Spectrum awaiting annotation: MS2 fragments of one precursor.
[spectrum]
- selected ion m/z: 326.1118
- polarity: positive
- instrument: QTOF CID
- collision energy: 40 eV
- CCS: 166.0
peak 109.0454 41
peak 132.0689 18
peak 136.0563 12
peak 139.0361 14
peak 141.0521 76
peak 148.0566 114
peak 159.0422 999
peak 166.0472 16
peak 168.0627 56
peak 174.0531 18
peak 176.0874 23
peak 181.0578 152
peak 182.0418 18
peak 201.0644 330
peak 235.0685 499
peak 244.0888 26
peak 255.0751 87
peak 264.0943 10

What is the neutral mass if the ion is [M+H]+? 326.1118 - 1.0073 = 325.1045 Da.
Elemental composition C15H14F3N3O2 (+2.2 ppm, RDBE 9), picked from 59 formulas within 10 ppm.
Which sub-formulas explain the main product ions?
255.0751 C12H10F3N2O+, loss of C3H5NO
201.0644 C9H8F3N2+, loss of C6H7NO2
159.0422 C8H6F3+, loss of C7H9N3O2
109.0454 C7H6F+, loss of C8H9F2N3O2
The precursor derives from 1-[3-(3-{[3-(trifluoromethyl)phenyl]methyl}-1,2,4-oxadiazol-5-yl)azetidin-1-yl]ethan-1-one (C15H14F3N3O2), SMILES CC(=O)N1CC(c2nc(Cc3cccc(C(F)(F)F)c3)no2)C1.
